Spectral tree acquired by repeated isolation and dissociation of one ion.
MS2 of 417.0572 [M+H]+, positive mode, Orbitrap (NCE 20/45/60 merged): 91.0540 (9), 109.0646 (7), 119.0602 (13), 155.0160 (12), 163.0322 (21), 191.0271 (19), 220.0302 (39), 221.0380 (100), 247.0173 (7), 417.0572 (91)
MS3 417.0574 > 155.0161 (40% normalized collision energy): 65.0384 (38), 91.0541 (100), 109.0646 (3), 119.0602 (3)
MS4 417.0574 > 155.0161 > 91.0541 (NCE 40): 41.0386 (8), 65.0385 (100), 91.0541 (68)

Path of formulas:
C19H17N2O5S2+ -(C12H10N2O3S)-> C7H7O2S+ -(O2S)-> C7H7+
What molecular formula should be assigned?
C19H16N2O5S2
Output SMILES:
Cc1ccc(S(=O)(=O)CC(=O)Nc2nc(-c3ccc4c(c3)OCO4)cs2)cc1
